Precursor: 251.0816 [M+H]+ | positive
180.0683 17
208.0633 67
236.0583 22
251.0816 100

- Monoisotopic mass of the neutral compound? 250.0742
- Suggest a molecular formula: C15H10N2O2
- Major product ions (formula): 236.0583 C14H8N2O2+, 208.0633 C13H8N2O+
- Biosynthetic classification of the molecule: Alkaloids / Tryptophan alkaloids
- Annotation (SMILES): COc1ccc2c3ccnc4ccc(=O)n(c2c1)c43
- Compound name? 9-Methoxycanthin-6-one
- Best-known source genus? Eurycoma
- MS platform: Orbitrap ID-X
- Which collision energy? NCE 15/20/60 merged
